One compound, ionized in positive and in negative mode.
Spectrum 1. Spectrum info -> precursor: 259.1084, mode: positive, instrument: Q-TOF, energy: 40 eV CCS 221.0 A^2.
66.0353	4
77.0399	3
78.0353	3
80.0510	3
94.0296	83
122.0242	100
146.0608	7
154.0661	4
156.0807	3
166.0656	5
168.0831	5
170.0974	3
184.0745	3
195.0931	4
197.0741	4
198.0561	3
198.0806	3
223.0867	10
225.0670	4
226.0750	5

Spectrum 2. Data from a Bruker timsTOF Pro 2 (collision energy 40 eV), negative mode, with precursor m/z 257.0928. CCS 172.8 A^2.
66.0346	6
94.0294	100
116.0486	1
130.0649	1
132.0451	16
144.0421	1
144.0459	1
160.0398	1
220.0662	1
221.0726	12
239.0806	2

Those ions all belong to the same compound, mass 258.1011 from 259.1084 as [M+H]+; 258.1001 from 257.0928 as [M-H]-.
{"formula": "C14H14N2O3", "fragments": "from the [M+H]+ precursor, 226.0750 C13H10N2O2+; 223.0867 C14H11N2O+; 146.0608 C9H8NO+; 122.0242 C6H4NO2+; 94.0296 C5H4NO+", "name": "N-[5-(hydroxymethyl)-2-methylphenyl]-2-oxo-1,2-dihydropyridine-4-carboxamide", "smiles": "[nH]1ccc(C(=O)Nc2cc(CO)ccc2C)cc1=O"}
